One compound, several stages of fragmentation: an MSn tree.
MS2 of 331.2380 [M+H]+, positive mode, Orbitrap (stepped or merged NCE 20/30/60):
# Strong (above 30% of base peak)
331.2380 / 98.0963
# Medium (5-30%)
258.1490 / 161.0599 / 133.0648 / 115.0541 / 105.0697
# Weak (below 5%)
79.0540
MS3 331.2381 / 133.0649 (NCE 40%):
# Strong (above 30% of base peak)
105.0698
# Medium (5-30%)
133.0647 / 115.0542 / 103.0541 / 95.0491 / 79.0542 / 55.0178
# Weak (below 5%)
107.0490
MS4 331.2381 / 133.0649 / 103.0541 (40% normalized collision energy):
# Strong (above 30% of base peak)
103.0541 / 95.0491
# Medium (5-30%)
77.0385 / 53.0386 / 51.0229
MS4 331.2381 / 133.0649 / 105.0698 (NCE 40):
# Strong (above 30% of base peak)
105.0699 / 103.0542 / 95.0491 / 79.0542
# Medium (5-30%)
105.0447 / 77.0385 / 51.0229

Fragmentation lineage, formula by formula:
C20H31N2O2+, minus C11H22N2O gives C9H9O+, minus CH2O gives C8H7+
C20H31N2O2+, minus C11H22N2O gives C9H9O+, minus CO gives C8H9+
Formula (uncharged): C20H30N2O2. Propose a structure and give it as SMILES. CCN(CC)CC1CCN(C(=O)C2CC2c2cccc(O)c2)CC1.
